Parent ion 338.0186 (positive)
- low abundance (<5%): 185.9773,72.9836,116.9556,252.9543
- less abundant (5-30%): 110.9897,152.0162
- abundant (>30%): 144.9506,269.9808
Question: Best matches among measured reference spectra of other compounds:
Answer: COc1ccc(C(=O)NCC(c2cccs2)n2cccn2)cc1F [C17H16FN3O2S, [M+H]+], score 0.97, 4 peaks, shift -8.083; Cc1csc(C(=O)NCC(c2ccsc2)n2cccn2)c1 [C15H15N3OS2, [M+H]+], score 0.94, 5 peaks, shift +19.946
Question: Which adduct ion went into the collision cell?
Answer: [M+H]+
Question: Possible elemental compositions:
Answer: C6H14Cl2FN7S2 (0.0 ppm), C14H12ClN3OS2 (+0.9 ppm), C12H13Cl2NO6 (-2.0 ppm), C11H13ClFN3O2S2 (-2.5 ppm); 50 CHNOPSFCl formulas within 5 ppm
Question: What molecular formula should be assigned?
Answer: C14H12ClN3OS2
Question: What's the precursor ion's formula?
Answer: C14H13ClN3OS2+
Question: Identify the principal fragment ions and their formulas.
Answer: 269.9808 C11H9ClNOS2+; 185.9773 C7H5ClNOS+; 152.0162 C7H6NOS+; 144.9506 C5H2ClOS+; 110.9897 C5H3OS+
Question: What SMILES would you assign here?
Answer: O=C(NCC(c1cccs1)n1cccn1)c1ccc(Cl)s1
Question: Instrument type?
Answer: Orbitrap ID-X
Question: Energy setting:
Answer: NCE 15/20/60 merged
